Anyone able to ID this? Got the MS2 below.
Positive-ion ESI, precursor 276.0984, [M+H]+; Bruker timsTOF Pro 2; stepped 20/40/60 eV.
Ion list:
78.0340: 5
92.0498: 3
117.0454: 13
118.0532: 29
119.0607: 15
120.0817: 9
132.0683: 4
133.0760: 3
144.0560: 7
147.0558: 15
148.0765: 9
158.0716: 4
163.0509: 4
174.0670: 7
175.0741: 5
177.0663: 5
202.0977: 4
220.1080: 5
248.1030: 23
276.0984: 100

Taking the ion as [M+H]+, the neutral mass is 276.0984 - 1.0073 = 275.0911 Da.
Tolerance 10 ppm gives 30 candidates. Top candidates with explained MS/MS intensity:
C6H19ClN5O3P -1.0 ppm, 83%
C13H13N3O4 +1.9 ppm, 100%
C11H15F2N3OS +2.7 ppm, 79%
C11H10FN7O -7.1 ppm, 81%
C13H14ClN5 -9.6 ppm, 78%
m/z 220.1080 is explained by C13H13N3O4 as C11H14N3O2+; no subformula of C6H19ClN5O3P matches it.
Assigned: C13H13N3O4; ppm error +1.9; rings + double bonds 9.
Top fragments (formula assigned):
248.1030 C12H14N3O3+, loss of carbon monoxide (CO)
174.0670 C9H8N3O+, loss of C4H6O3
147.0558 C8H7N2O+, loss of C5H7NO3
144.0560 C8H6N3+, loss of C5H8O4
119.0607 C7H7N2+, loss of C6H7NO4
118.0532 C7H6N2+, loss of C6H8NO4
117.0454 C7H5N2+, loss of C6H9NO4
We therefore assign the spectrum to C(=O)(O)C1CN(C(=O)c2ccc3nccn3c2)CCO1, a compound of formula C13H13N3O4.
